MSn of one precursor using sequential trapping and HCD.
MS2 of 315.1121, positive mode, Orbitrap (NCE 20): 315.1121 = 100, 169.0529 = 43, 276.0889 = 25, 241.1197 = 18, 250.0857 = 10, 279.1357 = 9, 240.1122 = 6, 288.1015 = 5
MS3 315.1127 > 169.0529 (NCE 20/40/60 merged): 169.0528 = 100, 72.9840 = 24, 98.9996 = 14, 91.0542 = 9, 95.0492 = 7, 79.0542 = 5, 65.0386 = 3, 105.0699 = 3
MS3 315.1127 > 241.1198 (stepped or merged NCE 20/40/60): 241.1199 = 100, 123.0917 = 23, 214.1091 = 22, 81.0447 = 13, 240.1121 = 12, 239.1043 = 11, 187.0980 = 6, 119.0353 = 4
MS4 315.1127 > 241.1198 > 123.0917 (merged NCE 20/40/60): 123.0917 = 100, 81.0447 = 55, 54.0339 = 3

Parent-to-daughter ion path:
C15H16ClN6+ -(C3H3Cl)-> C12H13N6+ -(C5H2N4)-> C7H11N2+
Precursor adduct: [M+H]+
Formula: C15H15ClN6
Propose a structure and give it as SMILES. C#CCN(C)c1c(C#N)cnn1-c1nn2c(c1Cl)CCCC2
Compound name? Pyraclonil
